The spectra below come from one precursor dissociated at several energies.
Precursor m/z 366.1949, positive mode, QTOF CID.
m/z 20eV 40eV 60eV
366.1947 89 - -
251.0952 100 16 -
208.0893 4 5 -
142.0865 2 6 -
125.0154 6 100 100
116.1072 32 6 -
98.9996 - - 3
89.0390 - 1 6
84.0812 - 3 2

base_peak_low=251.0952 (C13H16ClN2O+); base_peak_high=125.0154 (C7H6Cl+)
{"adduct": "[M+H]+", "fragments": "251.0952 C13H16ClN2O+; 125.0154 C7H6Cl+; 116.1072 C6H14NO+", "formula": "C19H28ClN3O2", "smiles": "COCC1CCN(C(=O)NC2CCN(Cc3ccc(Cl)cc3)CC2)C1"}
